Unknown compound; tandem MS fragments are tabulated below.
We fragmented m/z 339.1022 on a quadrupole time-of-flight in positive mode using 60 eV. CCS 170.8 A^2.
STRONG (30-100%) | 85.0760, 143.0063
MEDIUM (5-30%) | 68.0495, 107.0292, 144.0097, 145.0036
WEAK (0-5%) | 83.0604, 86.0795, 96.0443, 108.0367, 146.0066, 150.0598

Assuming [M+H]+, subtracting the adduct gives 339.1022 - 1.0073 = 338.0949 Da for the neutral.
Filtering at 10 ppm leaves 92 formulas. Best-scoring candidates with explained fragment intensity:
C15H16ClFN4O2 +1.0 ppm, 97%
C8H16ClFN10S -1.0 ppm, 96%
C14H16FN4O3P +1.5 ppm, 97%
C13H12F2N6O3 +3.0 ppm, 97%
C10H17Cl2FN8 +3.5 ppm, 96%
Same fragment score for C15H16ClFN4O2 and C13H12F2N6O3; reported formula C15H16ClFN4O2 (error +1.0 ppm, RDBE 9).
Interpretation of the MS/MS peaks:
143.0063 C7H5ClF+, loss of C8H12N4O2
108.0367 C7H5F+, loss of C8H12ClN4O2
107.0292 C7H4F+, loss of C8H13ClN4O2
85.0760 C4H9N2+, loss of C11H8ClFN2O2
83.0604 C4H7N2+, loss of C11H10ClFN2O2
68.0495 C4H6N+, loss of C11H11ClFN3O2
Suggested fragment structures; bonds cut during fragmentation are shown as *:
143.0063 *Cc1c(F)cccc1Cl
108.0367 *Cc1c(*)cccc1F
107.0292 *Cc1c(*)cccc1F
85.0760 *N1CCC(*)(N)C1
Record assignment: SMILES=CC(=O)N1CCC(N)(c2nc(Cc3c(F)cccc3Cl)no2)C1; formula=C15H16ClFN4O2
